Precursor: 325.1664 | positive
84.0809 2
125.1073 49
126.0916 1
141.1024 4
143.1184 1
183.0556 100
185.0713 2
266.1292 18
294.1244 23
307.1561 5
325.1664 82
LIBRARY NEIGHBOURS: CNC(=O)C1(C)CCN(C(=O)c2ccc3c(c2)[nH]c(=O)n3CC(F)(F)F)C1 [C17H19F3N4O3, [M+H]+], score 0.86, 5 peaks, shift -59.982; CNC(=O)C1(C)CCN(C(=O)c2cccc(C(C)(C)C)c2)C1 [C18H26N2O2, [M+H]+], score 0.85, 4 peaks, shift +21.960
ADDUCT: [M+H]+
FORMULA: C18H20N4O2
FRAGMENTS: 307.1561 C18H19N4O+; 294.1244 C17H16N3O2+; 266.1292 C16H16N3O+; 183.0556 C11H7N2O+; 125.1073 C7H13N2+
SMILES: c1(C(=O)N2CCCC(C(=O)NC)C2)cncnc1-c1ccccc1
INSTRUMENT: Orbitrap ID-X
COLLISION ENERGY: NCE 20%
